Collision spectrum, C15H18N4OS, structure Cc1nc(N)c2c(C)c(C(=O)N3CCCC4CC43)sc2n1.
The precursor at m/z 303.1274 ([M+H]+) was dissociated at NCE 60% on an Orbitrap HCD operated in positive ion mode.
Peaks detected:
Strong, over 30% | 137.016; 178.043; 206.038
Medium, 5 to 30% | 42.034; 110.006; 165.011
Weak, up to 5% | 79.054; 81.070; 93.044; 96.080; 138.024; 163.032; 179.051
